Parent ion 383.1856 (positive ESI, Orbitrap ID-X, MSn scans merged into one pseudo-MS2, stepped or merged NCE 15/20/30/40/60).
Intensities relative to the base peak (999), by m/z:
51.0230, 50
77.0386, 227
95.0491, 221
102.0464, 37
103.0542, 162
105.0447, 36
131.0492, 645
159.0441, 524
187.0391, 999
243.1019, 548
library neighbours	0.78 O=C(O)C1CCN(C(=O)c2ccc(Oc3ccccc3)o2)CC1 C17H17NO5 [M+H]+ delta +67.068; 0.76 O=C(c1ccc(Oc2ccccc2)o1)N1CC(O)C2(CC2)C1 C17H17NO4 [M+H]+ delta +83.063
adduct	[M+H]+
neutral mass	382.1780
formula	C23H26O5
precursor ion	C23H27O5+
diagnostic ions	77.0386 = phenyl
smiles	CC1(C)CC(=O)C2=C(C1)OC1=C(C(=O)CC(C)(C)C1)C2c1ccc(O)cc1O
